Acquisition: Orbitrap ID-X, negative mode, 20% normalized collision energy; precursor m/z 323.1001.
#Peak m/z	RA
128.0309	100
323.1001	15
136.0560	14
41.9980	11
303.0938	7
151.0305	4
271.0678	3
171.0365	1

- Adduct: [M-H]-
- MONOISOTOPIC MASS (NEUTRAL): 324.1086
- Candidate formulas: C12H22FN2O3PS (+0.3 ppm), C14H26ClO2PS (-1.8 ppm), C16H15F3N2O2 (-3.7 ppm); 31 CHNOPSFCl formulas within 5 ppm
- Which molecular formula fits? C16H15F3N2O2
- Neutral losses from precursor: FH (hydrogen fluoride) to 303.0938
- Is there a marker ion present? 41.9980 = cyanate
- Structure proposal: COC(CNC(=O)Nc1c(F)cccc1F)c1cccc(F)c1
